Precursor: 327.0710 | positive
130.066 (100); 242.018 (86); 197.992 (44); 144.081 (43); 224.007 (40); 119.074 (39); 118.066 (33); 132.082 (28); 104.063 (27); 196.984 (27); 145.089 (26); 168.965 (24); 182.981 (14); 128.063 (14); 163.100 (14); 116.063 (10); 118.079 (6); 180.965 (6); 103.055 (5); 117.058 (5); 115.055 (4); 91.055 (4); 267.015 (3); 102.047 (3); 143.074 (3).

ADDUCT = [M+H]+
FORMULA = C14H19BrN2O2
FRAGMENTS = 242.018 C10H13BrNO+; 224.007 C10H11BrN+; 197.992 C8H9BrN+; 144.081 C10H10N+; 130.066 C9H8N+
RDBE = 6
SMILES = CC(C)NC(=O)N1CCOC(c2ccccc2Br)C1
NAME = 2-(2-bromophenyl)-N-(propan-2-yl)morpholine-4-carboxamide
INSTRUMENT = Bruker timsTOF Pro 2
COLLISION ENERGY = 40 eV
CCS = 164.3
